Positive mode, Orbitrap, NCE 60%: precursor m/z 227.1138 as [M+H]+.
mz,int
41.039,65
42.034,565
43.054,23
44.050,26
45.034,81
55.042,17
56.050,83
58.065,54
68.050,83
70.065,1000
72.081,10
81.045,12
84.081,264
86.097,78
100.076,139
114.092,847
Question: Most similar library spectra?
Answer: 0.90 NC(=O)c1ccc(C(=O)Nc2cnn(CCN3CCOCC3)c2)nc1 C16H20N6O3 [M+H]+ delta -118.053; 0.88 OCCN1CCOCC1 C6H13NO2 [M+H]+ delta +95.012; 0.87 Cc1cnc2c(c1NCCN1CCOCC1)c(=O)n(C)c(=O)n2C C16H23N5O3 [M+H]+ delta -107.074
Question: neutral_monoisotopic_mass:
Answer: 226.1066
Question: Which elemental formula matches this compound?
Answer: C9H14N4O3
Question: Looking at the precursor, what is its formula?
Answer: C9H15N4O3+
Question: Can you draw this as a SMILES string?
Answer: O=[N+]([O-])c1cncn1CCN1CCOCC1
Question: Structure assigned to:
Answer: Nimorazole
